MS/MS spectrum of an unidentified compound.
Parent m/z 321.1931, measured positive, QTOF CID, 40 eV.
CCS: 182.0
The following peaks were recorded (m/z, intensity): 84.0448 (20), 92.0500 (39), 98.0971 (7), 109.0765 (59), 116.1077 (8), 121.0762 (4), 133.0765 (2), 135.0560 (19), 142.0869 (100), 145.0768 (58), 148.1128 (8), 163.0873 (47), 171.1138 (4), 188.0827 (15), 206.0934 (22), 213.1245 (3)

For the [M+H]+ case the neutral comes to 321.1931 - 1.0073 = 320.1858 Da.
19 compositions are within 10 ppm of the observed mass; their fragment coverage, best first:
C16H24N4O3 +3.1 ppm, 99%
C9H21FN10O2 +7.9 ppm, 69%
C21H24N2O -9.5 ppm, 64%
Given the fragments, C16H24N4O3 is the most plausible formula (+3.1 ppm; RDBE 7).
Can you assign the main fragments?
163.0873 C9H11N2O+, loss of C7H14N2O2
145.0768 C9H9N2+, loss of C7H16N2O3
142.0869 C7H12NO2+, loss of C9H13N3O
109.0765 C6H9N2+, loss of C10H16N2O3
92.0500 C6H6N+, loss of C10H19N3O3
Bond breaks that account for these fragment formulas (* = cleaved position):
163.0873 *CCC(=O)Nc1ccc(C)cn1
142.0869 *C(=O)N1CC(C)OC(C)C1
109.0765 *Nc1ccc(C)cn1
92.0500 *c1ccc(C)cn1
Pretty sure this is O=C(CCNC(=O)N1CC(C)OC(C)C1)Nc1ccc(C)cn1 - formula checks out as C16H24N4O3.
